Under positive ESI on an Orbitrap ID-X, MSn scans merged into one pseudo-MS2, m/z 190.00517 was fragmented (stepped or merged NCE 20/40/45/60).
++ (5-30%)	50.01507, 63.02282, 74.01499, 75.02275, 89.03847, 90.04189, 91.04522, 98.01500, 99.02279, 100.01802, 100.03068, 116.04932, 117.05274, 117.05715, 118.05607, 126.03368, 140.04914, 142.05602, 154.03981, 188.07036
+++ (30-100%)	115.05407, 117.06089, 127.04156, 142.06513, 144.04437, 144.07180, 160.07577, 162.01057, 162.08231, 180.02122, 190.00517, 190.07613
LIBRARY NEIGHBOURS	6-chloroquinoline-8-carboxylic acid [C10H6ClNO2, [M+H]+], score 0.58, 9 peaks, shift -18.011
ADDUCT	[M+H-H2O]+
FORMULA	C10H6ClNO2
PRECURSOR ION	C10H5ClNO+
FRAGMENTS	162.01057 C9H5ClN+; 127.04156 C9H5N+; 126.03368 C9H4N+
GROUPS	carboxylic acid; benzene ring; pyridine; aryl chloride
SMILES	O=C(O)c1ccc(Cl)c2cccnc12
